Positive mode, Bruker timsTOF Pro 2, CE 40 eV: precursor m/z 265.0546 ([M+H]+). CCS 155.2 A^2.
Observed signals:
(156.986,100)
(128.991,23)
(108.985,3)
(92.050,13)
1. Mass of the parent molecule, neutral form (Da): 264.0466
2. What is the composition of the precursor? C13H11ClFN2O+
3. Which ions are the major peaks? 156.986 C7H3ClFO+; 128.991 C6H3ClF+; 108.985 C6H2Cl+
4. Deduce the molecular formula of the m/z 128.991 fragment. C6H3ClF+
5. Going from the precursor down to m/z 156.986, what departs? C6H8N2
6. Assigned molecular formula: C13H10ClFN2O
7. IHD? 9
8. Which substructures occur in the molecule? amide, benzene ring, pyridine, aryl fluoride, aryl chloride
9. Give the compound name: 4-chloro-2-fluoro-N-[(pyridin-2-yl)methyl]benzamide
10. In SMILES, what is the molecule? C(NC(=O)c1ccc(Cl)cc1F)c1ccccn1
